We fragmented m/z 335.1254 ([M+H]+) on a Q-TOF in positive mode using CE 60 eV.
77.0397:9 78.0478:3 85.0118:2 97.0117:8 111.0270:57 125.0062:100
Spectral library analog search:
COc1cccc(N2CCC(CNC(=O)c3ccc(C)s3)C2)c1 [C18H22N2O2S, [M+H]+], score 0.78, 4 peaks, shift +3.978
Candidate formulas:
C17H22N2OS2 (+2.3 ppm), C12H22F3O5P (+7.3 ppm), C13H20ClFN4O3 (-8.0 ppm); 75 CHNOPSFCl formulas within 10 ppm
Formula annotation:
C17H22N2OS2
The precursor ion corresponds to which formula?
C17H23N2OS2+
Substructures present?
amide; tertiary amine; piperidine; thiophene
Annotated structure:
s1cccc1CCN1CCC(NC(=O)c2ccc(C)s2)CC1
